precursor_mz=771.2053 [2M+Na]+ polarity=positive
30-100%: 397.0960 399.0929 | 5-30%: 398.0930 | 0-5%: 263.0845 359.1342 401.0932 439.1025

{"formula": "C16H23ClN2O4S", "smiles": "CCCOc1cc(C)c(Cl)cc1S(=O)(=O)N1CCC(C(N)=O)CC1", "instrument": "Bruker timsTOF Pro 2", "collision_energy": "stepped 20/40/60 eV", "ccs": "274.2"}
